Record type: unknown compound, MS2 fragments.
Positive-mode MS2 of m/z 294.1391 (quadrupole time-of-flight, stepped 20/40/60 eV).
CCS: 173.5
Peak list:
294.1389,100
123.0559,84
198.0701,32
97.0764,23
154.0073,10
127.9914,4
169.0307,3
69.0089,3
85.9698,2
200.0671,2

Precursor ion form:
[M+H]+
Determine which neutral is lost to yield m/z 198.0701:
C5H8N2
Which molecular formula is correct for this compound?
C13H19N5OS
RDBE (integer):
7
Substructures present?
amide; pyrazole
Putative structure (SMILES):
Cn1nc(C)cc1C(=O)Nc1nnc(C(CC)CC)s1
Identify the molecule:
1,3-dimethyl-N-[5-(pentan-3-yl)-1,3,4-thiadiazol-2-yl]-1H-pyrazole-5-carboxamide
